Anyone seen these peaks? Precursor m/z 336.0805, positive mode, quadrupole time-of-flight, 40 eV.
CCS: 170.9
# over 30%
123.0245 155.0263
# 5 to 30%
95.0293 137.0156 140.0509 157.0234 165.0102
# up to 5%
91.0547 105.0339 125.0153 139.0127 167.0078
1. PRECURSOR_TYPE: [M+H]+
2. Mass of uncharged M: 335.0724
3. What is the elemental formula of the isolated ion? C17H16ClFNO3+
4. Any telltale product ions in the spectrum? 105.0339 = benzoyl; 91.0547 = benzyl/tropylium
5. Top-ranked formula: C17H15ClFNO3
6. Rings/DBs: 10
7. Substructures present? ester, amide, methoxy, benzene ring, aryl fluoride, aryl chloride
8. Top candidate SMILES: COC(=O)CC(NC(=O)c1ccccc1F)c1ccccc1Cl
